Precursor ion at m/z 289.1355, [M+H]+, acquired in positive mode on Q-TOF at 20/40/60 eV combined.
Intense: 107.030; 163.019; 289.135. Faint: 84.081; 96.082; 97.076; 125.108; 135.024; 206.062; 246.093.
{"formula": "C16H17FN2O2", "fragments": "246.093 C14H13FNO2+; 163.019 C9H4FO2+; 135.024 C8H4FO+; 125.108 C7H13N2+; 107.030 C7H4F+", "smiles": "O=C(c1coc2cc(F)ccc12)N1CCN2CCCC2C1"}
